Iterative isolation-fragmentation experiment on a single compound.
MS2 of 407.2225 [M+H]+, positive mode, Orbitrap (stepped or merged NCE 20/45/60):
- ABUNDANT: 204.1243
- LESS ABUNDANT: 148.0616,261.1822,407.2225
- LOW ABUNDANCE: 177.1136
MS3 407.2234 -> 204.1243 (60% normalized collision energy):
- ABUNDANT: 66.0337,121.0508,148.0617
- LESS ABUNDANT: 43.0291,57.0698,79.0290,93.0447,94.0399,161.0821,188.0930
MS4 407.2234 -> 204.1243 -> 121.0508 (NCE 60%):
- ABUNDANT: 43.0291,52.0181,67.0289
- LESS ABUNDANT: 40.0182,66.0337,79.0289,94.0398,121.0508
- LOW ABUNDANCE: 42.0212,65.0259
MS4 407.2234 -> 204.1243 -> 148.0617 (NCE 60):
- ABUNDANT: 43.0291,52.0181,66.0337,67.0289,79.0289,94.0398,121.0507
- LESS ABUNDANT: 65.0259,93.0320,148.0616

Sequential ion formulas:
C19H31N6O2S+ -(C9H17NO2S)-> C10H14N5+ -(C5H9N)-> C5H5N4+
C19H31N6O2S+ -(C9H17NO2S)-> C10H14N5+ -(C4H8)-> C6H6N5+
Deduce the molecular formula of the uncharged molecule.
C19H30N6O2S
SMILES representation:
CN(C1CN(c2ccc3nnc(C(C)(C)C)n3n2)C1)S(=O)(=O)C1CCCCC1
